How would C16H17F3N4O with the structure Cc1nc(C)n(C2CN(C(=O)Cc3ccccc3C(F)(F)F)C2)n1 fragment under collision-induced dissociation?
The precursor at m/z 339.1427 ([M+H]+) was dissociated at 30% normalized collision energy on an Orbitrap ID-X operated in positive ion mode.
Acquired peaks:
{56.0495 ... 1.00 "C3H6N+", 98.0712 ... 0.76 "C4H8N3+", 124.0868 ... 0.23 "C6H10N3+", 136.0870 ... 0.10 "C7H10N3+", 153.1134 ... 0.07 "C7H13N4+", 154.0975 ... 0.25, 159.0416 ... 0.18 "C8H6F3+", 339.1426 ... 0.41 "C16H18F3N4O+"}
